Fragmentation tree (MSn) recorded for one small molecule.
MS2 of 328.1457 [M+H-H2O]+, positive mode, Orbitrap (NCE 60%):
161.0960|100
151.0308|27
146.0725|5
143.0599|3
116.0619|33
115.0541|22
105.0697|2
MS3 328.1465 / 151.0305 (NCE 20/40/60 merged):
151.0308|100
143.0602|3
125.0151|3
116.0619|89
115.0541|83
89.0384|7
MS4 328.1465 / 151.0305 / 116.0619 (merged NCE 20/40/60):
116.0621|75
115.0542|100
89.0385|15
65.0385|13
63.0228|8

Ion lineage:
C20H23ClNO+, minus C11H15NO gives C9H8Cl+, minus Cl gives C9H8+
- What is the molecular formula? C20H24ClNO2
- Chemical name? 4-tert-butyl-N-[3-(3-chlorophenyl)-3-hydroxypropyl]benzamide
- Give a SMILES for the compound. CC(C)(C)c1ccc(C(=O)NCCC(O)c2cccc(Cl)c2)cc1
